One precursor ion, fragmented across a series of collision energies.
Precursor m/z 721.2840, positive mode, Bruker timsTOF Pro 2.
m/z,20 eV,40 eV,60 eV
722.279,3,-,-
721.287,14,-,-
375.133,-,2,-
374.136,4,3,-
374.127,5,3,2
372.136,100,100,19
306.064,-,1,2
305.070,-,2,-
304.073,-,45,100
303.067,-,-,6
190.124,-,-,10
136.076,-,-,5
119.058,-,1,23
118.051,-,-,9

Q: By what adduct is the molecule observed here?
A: [2M+Na]+
Q: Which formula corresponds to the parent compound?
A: C17H23N3O3S
Q: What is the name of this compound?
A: N-(1-cyclopropylethyl)-N-(4-methoxyphenyl)-1,2-dimethyl-1H-imidazole-4-sulfonamide
Q: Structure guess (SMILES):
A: COc1ccc(N(C(C)C2CC2)S(=O)(=O)c2cn(C)c(C)n2)cc1
